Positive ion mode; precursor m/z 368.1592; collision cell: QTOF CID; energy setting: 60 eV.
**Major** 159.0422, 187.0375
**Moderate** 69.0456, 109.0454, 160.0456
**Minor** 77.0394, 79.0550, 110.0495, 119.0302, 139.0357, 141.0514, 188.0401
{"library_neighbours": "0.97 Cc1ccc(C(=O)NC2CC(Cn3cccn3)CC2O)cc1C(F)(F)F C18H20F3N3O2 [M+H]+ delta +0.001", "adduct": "[M+H]+", "neutral_mass": "367.1508", "formula": "C18H20F3N3O2", "groups": "amide, alcohol, benzene ring, imidazole, trifluoromethyl", "name": "rac-N-[(1R,2R)-2-hydroxy-4-[(1H-imidazol-1-yl)methyl]cyclopentyl]-2-methyl-4-(trifluoromethyl)benzamide", "smiles": "Cc1cc(C(F)(F)F)ccc1C(=O)NC1CC(Cn2ccnc2)CC1O"}
